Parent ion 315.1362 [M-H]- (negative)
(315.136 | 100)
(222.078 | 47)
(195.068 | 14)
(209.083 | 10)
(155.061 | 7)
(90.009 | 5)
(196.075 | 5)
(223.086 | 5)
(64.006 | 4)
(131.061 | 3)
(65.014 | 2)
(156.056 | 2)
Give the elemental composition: C18H16N6. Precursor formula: C18H15N6-. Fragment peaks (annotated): 223.086 C12H9N5-; 222.078 C12H8N5-; 209.083 C12H9N4-; 196.075 C11H8N4-; 195.068 C11H7N4-. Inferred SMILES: Cc1cccc(-n2ncc3c(NCc4cccnc4)ncnc32)c1. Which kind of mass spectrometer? Orbitrap ID-X. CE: stepped or merged NCE 20/45/60.
